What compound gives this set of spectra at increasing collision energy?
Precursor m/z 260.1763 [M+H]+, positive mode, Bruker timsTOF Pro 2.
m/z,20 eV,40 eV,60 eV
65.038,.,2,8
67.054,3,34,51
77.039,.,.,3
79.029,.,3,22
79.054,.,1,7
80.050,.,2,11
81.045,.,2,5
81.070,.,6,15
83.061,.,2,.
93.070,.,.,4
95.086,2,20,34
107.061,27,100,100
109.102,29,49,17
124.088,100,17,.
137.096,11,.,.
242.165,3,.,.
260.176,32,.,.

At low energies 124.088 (C6H10N3+) dominates the spectrum; 107.061 (C6H7N2+) does so at high energies.
Fragments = 137.096 C9H13O+; 124.088 C6H10N3+; 109.102 C8H13+; 107.061 C6H7N2+; 95.086 C7H11+; 81.070 C6H9+; 80.050 C5H6N+; 79.029 C4H3N2+
Formula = C15H21N3O
Smiles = CC(NC(=O)CC1CC2CCC1C2)c1cnccn1
